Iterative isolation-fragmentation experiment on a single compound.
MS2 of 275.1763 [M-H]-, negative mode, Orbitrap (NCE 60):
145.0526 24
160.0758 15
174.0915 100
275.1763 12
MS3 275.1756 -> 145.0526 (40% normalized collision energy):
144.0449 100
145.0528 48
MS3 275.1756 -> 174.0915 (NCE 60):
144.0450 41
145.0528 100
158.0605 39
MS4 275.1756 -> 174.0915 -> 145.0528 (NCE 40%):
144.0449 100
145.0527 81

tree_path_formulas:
C16H23N2O2- -(C7H16NO)-> C9H7NO-
C16H23N2O2- -(C5H11NO)-> C11H12NO- -(C2H5)-> C9H7NO-
Give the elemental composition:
C16H24N2O2
Molecule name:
Molindone
Any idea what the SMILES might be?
O1CCN(CC2CCc3[nH]c(C)c(CC)c3C2=O)CC1
